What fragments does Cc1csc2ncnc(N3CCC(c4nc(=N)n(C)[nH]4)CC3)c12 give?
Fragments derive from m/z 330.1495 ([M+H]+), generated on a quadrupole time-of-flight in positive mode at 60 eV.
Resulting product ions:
major	210.077, 137.083 [C6H9N4+]
moderate	237.106, 109.023
Collision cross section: 132.4
